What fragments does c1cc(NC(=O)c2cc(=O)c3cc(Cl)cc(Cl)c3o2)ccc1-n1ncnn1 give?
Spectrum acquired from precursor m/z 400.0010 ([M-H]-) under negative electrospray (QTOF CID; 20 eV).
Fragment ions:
Peak,mass/charge,norm. int.,annotation
1,130.039,2,C7H4N3-
2,158.036,100,
3,184.051,85,
4,185.061,2,
5,212.952,69,C9H3Cl2O2-
6,213.961,4,
7,344.979,4,
8,371.993,37,
9,400.001,63,C17H8Cl2N5O3-
